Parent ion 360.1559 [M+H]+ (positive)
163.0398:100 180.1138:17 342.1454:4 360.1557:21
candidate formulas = C18H21N3O5 (+1.4 ppm), C19H17N7O (-2.3 ppm), C15H28ClF2NO2S (-3.1 ppm), C17H26ClNO5 (-3.7 ppm), C13H25Cl2F2N5 (+8.7 ppm); 71 CHNOPSFCl formulas within 10 ppm
formula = C18H21N3O5
smiles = C1(O)(Cc2nc(C)no2)CCCN(C(=O)c2ccc3c(c2)OCCO3)C1
instrument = Bruker timsTOF Pro 2
collision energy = 20 eV
ccs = 184.4
